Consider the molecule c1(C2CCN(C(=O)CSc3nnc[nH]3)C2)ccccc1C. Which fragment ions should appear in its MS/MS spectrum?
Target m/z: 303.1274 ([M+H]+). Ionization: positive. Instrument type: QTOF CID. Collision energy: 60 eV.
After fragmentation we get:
intense [30-100%]: 114.0124 [C3H4N3S+] | moderate [5-30%]: 70.0388 [C2H4N3+] 84.9846 [C2HN2S+] 105.0709 [C8H9+] 117.0690 [C9H9+] 128.0620 [C10H8+] 129.0707 [C10H9+] 145.1006 [C11H13+] | faint [0-5%]: 77.0380 [C6H5+] 115.0551 [C9H7+] 118.0790 [C9H10+] 127.0537 [C10H7+]
CCS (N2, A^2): 174.8
